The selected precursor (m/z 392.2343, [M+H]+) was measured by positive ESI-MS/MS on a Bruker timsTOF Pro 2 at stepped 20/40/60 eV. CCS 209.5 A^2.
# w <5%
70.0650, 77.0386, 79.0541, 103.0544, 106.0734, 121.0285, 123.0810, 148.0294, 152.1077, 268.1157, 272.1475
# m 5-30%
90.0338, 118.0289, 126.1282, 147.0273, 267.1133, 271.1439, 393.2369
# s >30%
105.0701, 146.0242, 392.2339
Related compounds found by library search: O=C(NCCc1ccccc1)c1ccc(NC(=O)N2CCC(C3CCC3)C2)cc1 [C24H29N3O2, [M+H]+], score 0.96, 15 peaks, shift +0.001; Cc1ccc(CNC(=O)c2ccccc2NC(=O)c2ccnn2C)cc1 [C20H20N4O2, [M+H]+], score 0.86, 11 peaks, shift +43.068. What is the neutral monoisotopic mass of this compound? 391.2260. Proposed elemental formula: C24H29N3O2. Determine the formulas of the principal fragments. 271.1439 C16H19N2O2+; 267.1133 C16H15N2O2+; 146.0242 C8H4NO2+; 126.1282 C8H16N+; 118.0289 C7H4NO+; 105.0701 C8H9+; 90.0338 C6H4N+; 79.0541 C6H7+. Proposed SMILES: O=C(NCCc1ccccc1)c1ccc(NC(=O)N2CCCC3(CC2)CC3)cc1.
